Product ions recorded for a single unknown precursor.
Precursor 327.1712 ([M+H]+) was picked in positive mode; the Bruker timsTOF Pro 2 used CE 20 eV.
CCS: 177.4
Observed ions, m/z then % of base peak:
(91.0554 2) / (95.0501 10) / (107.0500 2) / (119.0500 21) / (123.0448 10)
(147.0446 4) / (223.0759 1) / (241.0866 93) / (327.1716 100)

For [M+H]+ the neutral molecule weighs 327.1712 - 1.0073 = 326.1639.
There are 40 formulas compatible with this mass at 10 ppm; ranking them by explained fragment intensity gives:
C12H22N8OS +0.6 ppm, 100%
C19H22N2O3 +2.7 ppm, 100%
C14H23ClN6O +5.3 ppm, 100%
C13H23N6O2P +5.9 ppm, 100%
C12H19FN8O2 +7.4 ppm, 100%
Equal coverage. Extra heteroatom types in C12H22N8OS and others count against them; C19H22N2O3 stands (+2.7 ppm, RDBE 10).
Main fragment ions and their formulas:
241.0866 C15H13O3+, loss of C4H10N2
147.0446 C9H7O2+, loss of C10H16N2O
123.0448 C7H7O2+, loss of C12H16N2O
119.0500 C8H7O+, loss of C11H16N2O2
95.0501 C6H7O+, loss of C13H16N2O2
Conclusion: 1-[2-(2-phenoxyethoxy)benzoyl]pyrrolidin-3-amine, C19H22N2O3, NC1CCN(C(=O)c2ccccc2OCCOc2ccccc2)C1.
